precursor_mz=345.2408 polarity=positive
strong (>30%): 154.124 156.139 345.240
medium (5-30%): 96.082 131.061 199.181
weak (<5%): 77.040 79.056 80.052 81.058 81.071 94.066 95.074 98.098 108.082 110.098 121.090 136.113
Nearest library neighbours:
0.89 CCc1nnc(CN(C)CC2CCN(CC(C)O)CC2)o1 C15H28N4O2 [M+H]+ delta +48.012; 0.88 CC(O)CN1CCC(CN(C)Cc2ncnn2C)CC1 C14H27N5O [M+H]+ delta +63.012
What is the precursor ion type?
[M+H]+
Neutral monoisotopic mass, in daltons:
344.2325
Formula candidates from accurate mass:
C16H33N4O2P (-1.7 ppm), C10H30ClFN10 (+2.3 ppm), C18H28N6O (+3.1 ppm), C20H34F2S (-4.1 ppm), C22H32O3 (-4.7 ppm); 17 CHNOPSFCl formulas within 10 ppm
What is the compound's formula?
C18H28N6O
Candidate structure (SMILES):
CC(O)CN1CCC(CN(C)Cc2nnnn2-c2ccccc2)CC1
Instrument:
Bruker timsTOF Pro 2
Collision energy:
stepped 20/40/60 eV
Collision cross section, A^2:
182.0
